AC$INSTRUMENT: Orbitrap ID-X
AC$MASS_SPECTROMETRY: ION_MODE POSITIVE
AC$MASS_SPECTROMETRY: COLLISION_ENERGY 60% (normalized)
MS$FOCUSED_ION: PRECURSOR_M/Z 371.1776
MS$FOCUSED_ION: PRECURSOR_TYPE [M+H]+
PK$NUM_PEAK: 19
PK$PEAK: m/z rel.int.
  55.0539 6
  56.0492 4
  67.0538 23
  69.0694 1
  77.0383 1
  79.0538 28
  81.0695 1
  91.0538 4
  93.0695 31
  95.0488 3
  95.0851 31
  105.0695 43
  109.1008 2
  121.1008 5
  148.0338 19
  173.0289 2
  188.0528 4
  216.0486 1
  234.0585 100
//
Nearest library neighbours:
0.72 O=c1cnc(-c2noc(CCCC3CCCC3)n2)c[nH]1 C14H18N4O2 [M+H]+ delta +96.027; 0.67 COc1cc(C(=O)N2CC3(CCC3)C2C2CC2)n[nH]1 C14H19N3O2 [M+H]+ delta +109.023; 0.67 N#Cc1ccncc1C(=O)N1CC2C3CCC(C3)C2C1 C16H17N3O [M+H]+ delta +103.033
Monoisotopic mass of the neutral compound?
370.1715
Molecular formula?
C21H26N2O2S
Major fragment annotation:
234.0585 C12H12NO2S+; 121.1008 C9H13+; 105.0695 C8H9+; 95.0851 C7H11+; 93.0695 C7H9+; 79.0538 C6H7+; 67.0538 C5H7+; 55.0539 C4H7+
Moieties:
amide, benzene ring, thiazole
What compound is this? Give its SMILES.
Cc1ccc(Cc2nc(C(=O)NC3CCOC4(CCCC4)C3)cs2)cc1
